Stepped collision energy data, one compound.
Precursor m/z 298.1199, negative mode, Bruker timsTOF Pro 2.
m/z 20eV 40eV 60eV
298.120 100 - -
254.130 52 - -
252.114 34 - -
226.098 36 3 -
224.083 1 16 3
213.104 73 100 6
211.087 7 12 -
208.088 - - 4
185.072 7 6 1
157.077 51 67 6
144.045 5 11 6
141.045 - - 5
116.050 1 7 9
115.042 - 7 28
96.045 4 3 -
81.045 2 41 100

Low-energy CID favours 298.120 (C16H16N3O3-), whereas high-energy CID favours 81.045 (C4H5N2-).
Adduct:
[M-H]-
Key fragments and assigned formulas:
254.130 C15H16N3O-; 252.114 C15H14N3O-; 226.098 C13H12N3O-; 224.083 C13H10N3O-; 213.104 C13H13N2O-; 211.087 C13H11N2O-; 157.077 C10H9N2-; 144.045 C9H6NO-
Suggest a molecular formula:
C16H17N3O3
Translate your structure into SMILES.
Cc1ccn(-c2cccc(C(=O)N3CCCC3C(=O)O)c2)n1
